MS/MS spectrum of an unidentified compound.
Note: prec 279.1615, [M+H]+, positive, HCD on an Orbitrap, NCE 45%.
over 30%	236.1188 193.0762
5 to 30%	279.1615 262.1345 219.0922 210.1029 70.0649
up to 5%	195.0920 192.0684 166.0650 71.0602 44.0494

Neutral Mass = 278.1531
Precursor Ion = C17H19N4+
Formula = C17H18N4
Rdbe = 11
Groups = secondary amine, aniline nitrogen, benzene ring, piperazine
Name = DREADD agonist 21
Smiles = c1ccc2c(c1)N=C(N1CCNCC1)c1ccccc1N2
